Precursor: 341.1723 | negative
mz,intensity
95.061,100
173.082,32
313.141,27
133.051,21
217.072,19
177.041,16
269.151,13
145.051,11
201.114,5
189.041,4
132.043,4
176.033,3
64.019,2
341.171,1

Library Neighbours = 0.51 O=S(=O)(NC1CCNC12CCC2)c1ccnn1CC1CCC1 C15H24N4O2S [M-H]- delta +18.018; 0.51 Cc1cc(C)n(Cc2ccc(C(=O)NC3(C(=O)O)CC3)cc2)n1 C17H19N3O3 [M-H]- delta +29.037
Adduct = [M-H]-
Candidate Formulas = C15H32FO3PS (+0.6 ppm), C16H26N2O6 (+1.4 ppm), C13H27FN2O7 (-1.9 ppm), C17H22N6O2 (-2.5 ppm); 24 CHNOPSFCl formulas within 5 ppm
Formula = C17H22N6O2
Fragments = 313.141 C15H17N6O2-; 217.072 C10H9N4O2-; 173.082 C9H9N4-; 133.051 C6H5N4-; 95.061 C5H7N2-
Groups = carboxylic acid, pyridine, imidazole, pyrazole
Smiles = CCn1c(NCCCn2nc(C)cc2C)nc2cc(C(=O)O)cnc21
Instrument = Orbitrap ID-X
Collision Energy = NCE 45
